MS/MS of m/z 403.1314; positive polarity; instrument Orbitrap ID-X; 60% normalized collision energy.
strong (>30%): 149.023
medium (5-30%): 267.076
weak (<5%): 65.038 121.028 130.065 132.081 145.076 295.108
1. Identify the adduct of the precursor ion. [M+H]+
2. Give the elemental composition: C20H22N2O5S
3. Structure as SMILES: CCCS(=O)(=O)N1CCCc2ccc(NC(=O)c3ccc4c(c3)OCO4)cc21
